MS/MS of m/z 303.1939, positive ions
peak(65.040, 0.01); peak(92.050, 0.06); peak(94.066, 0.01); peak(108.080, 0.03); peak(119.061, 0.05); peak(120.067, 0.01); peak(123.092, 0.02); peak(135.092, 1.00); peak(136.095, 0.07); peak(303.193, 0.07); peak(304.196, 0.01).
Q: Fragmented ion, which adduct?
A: [M+H]+
Q: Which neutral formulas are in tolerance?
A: C14H27ClN4O (-2.4 ppm), C15H22N6O (+3.7 ppm), C9H24F2N6O3 (-3.9 ppm), C17H28F2S (-4.5 ppm); 16 CHNOPSFCl formulas within 10 ppm
Q: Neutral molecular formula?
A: C15H22N6O
Q: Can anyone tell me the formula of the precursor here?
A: C15H23N6O+
Q: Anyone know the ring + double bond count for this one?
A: 8
Q: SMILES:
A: CN(C)c1ccncc1CNCC1CCC(c2ncn[nH]2)O1
Q: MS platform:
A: Bruker timsTOF Pro 2
Q: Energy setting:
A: stepped 20/40/60 eV
Q: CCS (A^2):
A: 168.2
